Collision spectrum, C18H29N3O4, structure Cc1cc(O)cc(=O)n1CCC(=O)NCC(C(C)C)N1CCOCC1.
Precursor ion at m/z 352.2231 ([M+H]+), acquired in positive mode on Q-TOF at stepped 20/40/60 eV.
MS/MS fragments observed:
352.2243 ... 98% = C18H30N3O4+,
227.1764 ... 100% = C12H23N2O2+,
180.0666 ... 15% = C9H10NO3+,
173.1658 ... 2% = C9H21N2O+,
140.1080 ... 47% = C8H14NO+,
126.0558 ... 32% = C6H8NO2+,
100.0767 ... 5% = C5H10NO+,
86.0975 ... 4% = C5H12N+,
84.0456 ... 15% = C4H6NO+,
72.0460 ... 5% = C3H6NO+
Collision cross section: 180.7
